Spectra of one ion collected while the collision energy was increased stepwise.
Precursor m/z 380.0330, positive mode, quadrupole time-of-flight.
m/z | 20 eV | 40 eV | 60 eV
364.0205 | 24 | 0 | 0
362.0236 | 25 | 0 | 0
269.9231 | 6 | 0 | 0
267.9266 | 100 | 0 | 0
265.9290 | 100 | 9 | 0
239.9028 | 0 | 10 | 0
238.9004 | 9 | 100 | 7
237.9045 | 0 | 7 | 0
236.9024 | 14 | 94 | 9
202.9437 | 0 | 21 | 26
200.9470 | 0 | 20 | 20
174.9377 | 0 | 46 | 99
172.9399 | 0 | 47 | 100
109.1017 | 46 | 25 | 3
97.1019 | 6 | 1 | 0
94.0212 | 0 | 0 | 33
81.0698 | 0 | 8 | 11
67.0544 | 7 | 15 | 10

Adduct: [M+H]+
Fragments: 362.0236 C14H18BrFNO2S+; 265.9290 C7H6BrFNO2S+; 236.9024 C6H3BrFO2S+; 172.9399 C6H3BrF+; 109.1017 C8H13+; 94.0212 C6H3F+; 81.0698 C6H9+; 67.0544 C5H7+
Formula: C14H19BrFNO3S
Smiles: O=S(=O)(NCC1(CO)CCCCC1)c1cc(Br)ccc1F
